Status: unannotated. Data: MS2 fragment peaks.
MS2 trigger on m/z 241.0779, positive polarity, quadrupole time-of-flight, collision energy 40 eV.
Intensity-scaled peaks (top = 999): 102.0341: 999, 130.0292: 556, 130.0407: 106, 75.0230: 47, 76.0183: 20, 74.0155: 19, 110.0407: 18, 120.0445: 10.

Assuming [M+H]+, subtracting the adduct gives 241.0779 - 1.0073 = 240.0706 Da for the neutral.
Taking C14H9FN2O from the 18 candidates at 10 ppm (+3.1 ppm error, RDBE 11).
Peak-by-peak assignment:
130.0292 C8H4NO+, loss of C6H6FN
102.0341 C7H4N+, loss of C7H6FNO
75.0230 C6H3+, loss of C8H7FN2O
Our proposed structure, N#Cc1cccc(C(=O)Nc2ccccc2F)c1, matches the formula C14H9FN2O.
